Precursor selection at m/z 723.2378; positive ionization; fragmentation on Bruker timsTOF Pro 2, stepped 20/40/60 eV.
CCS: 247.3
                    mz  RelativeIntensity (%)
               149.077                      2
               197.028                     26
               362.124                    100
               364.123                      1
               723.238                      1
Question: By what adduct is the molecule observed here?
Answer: [2M+H]+
Question: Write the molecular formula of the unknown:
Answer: C19H20FNO3S
